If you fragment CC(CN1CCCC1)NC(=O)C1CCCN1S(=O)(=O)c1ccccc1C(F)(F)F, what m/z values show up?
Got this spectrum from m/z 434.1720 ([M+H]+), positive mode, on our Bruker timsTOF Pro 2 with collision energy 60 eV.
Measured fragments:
[84.081:3] <C5H10N+>
[86.060:4] <C4H8NO+>
[95.060:2] <C5H7N2+>
[112.112:9] <C7H14N+>
[142.023:2]
[145.026:100] <C7H4F3+>
[155.118:3] <C8H15N2O+>
[208.988:47] <C7H4F3O2S+>
[210.985:3]
[278.046:29] <C11H11F3NO2S+>
[280.044:2]
CCS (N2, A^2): 187.2
